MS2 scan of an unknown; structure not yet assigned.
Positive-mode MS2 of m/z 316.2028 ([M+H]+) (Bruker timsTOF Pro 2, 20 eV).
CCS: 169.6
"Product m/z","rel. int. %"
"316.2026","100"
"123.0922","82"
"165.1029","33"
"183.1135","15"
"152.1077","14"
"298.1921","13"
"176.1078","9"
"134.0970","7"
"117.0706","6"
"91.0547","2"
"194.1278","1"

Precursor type [M+H]+; M(neutral) = 316.2028 - 1.0073 = 315.1955 Da.
Formula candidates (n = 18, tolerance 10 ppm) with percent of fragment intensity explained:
C15H26FN3O3 -0.9 ppm, 84%
C18H25N3O2 +2.7 ppm, 99%
C11H22FN9O +7.6 ppm, 85%
C15H29N3O2S -8.0 ppm, 84%
Looks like C18H25N3O2 is the answer: fragments fit, +2.7 ppm, RDBE 8.
Diagnostic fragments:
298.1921 C18H24N3O+, loss of water (H2O)
176.1078 C11H14NO+, loss of C7H12N2O
165.1029 C9H13N2O+, loss of C9H13NO
152.1077 C9H14NO+, loss of C9H12N2O
134.0970 C9H12N+, loss of C9H14N2O2
123.0922 C7H11N2+, loss of C11H15NO2
117.0706 C9H9+, loss of C9H17N3O2
Suggested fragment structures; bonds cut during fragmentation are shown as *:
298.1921 *C(CNC(=O)CC(C)c1c(C)n[nH]c1C)Cc1ccccc1
176.1078 *CC(=O)NCC(*)Cc1ccccc1
165.1029 *C(=O)CC(C)c1c(C)n[nH]c1C
152.1077 *NCC(O)Cc1ccccc1
It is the C18H25N3O2 compound drawn as Cc1n[nH]c(C)c1C(C)CC(=O)NCC(O)Cc1ccccc1.
